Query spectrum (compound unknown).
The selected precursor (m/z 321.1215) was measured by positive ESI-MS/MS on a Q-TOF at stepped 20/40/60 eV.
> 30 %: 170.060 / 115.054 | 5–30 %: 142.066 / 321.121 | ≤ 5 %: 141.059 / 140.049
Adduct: [M+H-NH3]+
Formula: C17H18F3N3O
Smiles: Cc1ccc2cccc(C(=O)N3CC(N)CCC3C(F)(F)F)c2n1
